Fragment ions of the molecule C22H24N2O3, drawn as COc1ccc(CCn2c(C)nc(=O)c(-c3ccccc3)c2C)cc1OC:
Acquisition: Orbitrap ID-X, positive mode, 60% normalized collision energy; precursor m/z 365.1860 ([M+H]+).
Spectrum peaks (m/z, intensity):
pic 165.0910 / 75 (C10H13O2+)
pic 150.0674 / 100 (C9H10O2+)
pic 149.0601 / 3 (C9H9O2+)
pic 135.0803 / 9 (C9H11O+)
pic 135.0438 / 20 (C8H7O2+)
pic 134.0725 / 22 (C9H10O+)
pic 133.0646 / 23 (C9H9O+)
pic 121.0646 / 9 (C8H9O+)
pic 120.0567 / 5 (C8H8O+)
pic 119.0491 / 4 (C8H7O+)
pic 118.0411 / 7 (C8H6O+)
pic 107.0487 / 7 (C7H7O+)
pic 105.0696 / 34 (C8H9+)
pic 103.0539 / 13 (C8H7+)
pic 91.0540 / 11 (C7H7+)
pic 79.0540 / 15 (C6H7+)
